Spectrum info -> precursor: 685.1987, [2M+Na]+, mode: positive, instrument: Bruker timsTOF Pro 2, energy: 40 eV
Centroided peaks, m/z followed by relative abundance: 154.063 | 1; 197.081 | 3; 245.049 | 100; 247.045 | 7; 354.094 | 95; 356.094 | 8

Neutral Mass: 331.1042
Formula: C18H18FNO2S
Smiles: c1(F)ccc(CS(=O)CC(=O)N2CCc3ccccc3C2)cc1
